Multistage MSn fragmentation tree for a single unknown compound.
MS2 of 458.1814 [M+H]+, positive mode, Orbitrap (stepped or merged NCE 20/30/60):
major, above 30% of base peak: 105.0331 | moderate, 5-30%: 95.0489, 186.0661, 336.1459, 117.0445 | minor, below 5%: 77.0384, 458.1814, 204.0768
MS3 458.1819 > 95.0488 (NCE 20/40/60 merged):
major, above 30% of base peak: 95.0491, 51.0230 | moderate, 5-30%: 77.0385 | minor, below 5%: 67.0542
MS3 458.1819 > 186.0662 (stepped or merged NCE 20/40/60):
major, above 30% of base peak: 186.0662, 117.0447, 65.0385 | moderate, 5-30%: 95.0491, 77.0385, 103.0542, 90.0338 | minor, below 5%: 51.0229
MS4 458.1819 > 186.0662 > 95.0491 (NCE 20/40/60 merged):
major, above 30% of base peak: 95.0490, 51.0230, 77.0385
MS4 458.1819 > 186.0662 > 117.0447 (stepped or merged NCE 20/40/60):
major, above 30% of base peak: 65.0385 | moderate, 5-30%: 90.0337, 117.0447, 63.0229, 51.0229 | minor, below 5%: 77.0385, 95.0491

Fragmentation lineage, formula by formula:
C25H24N5O4+ -(C15H16N2O3)-> C10H8N3O+ -(C3H3NO)-> C7H5N2+
FORMULA: C25H23N5O4
SMILES: O=C(Nc1cc(OC)c(NC(=O)c2nn(-c3ccccc3)nc2C)cc1OC)c1ccccc1
